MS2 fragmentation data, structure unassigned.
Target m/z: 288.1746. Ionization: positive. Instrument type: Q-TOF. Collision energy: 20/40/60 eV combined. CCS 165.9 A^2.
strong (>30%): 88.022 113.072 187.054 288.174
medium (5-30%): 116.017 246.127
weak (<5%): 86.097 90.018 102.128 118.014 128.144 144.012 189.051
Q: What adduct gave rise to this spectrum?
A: [M+H]+
Q: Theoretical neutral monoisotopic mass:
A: 287.1667
Q: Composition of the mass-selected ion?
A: C13H26N3O2S+
Q: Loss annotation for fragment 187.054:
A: C6H15N
Q: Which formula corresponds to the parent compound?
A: C13H25N3O2S
Q: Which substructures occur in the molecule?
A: amide, lactam, tertiary amine, thioether
Q: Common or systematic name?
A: N-{2-[bis(propan-2-yl)amino]ethyl}-2-(4-oxo-1,3-thiazolidin-3-yl)acetamide
Q: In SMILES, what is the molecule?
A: CC(C)N(CCNC(=O)CN1CSCC1=O)C(C)C
